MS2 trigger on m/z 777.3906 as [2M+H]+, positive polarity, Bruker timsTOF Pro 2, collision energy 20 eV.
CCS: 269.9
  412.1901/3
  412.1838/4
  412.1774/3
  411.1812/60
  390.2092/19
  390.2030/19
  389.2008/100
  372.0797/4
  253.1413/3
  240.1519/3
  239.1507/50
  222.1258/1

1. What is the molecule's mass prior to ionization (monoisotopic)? 388.1911
2. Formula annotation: C20H25FN4O3
3. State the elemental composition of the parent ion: C40H51F2N8O6+
4. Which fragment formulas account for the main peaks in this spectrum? 239.1507 C11H19N4O2+
5. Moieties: urea; benzene ring; piperidine; aryl fluoride
6. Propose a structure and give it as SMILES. c1cc(F)cc2c1OCCC2NC(=O)N1CCC(c2noc(C(C)C)n2)CC1
